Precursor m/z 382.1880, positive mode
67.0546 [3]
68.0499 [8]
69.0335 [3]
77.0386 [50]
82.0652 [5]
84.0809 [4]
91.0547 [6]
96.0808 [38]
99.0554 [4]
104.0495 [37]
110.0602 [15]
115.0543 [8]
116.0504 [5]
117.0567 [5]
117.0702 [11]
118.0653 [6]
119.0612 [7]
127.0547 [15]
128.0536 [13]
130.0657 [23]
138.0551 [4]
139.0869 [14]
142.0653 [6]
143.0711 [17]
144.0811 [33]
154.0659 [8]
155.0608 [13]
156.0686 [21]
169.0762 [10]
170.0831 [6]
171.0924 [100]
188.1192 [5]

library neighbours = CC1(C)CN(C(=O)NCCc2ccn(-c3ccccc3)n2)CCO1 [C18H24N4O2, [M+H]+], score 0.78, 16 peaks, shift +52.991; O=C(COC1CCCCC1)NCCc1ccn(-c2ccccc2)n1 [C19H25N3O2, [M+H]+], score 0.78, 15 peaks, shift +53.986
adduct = [M+H]+
formula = C20H23N5O3
fragments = 171.0924 C11H11N2+; 156.0686 C10H8N2+; 155.0608 C10H7N2+; 139.0869 C7H11N2O+; 110.0602 C6H8NO+; 104.0495 C7H6N+; 96.0808 C6H10N+; 77.0386 C6H5+
smiles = c1ccc(-n2cc(CCNC(=O)CN3C(=O)NC(C)(C4CC4)C3=O)cn2)cc1
instrument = Bruker timsTOF Pro 2
collision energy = 60 eV
ccs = 184.8
